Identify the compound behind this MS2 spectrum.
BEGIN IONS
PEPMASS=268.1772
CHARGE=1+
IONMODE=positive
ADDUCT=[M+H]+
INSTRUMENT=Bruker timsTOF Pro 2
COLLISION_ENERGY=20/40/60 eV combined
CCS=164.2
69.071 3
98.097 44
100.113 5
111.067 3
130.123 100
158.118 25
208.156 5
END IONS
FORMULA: C12H21N5O2
GROUPS: ester, methoxy, secondary amine
SMILES: COC(=O)C(NCc1nnnn1C1CC1)C(C)(C)C
NAME: methyl 2-{[(1-cyclopropyl-1H-1,2,3,4-tetrazol-5-yl)methyl]amino}-3,3-dimethylbutanoate
